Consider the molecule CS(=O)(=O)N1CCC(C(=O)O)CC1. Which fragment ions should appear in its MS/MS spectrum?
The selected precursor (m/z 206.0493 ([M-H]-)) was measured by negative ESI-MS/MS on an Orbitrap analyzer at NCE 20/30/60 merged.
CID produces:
faint [0-5%]: m/z 64.9697, 78.9727
moderate [5-30%]: m/z 93.9963
intense [30-100%]: m/z 63.9619, 78.9854, 128.0712, 162.0588, 206.0485
